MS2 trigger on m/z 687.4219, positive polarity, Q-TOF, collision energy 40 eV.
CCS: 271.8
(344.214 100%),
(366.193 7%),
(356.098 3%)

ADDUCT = [2M+H]+
FORMULA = C20H26FN3O
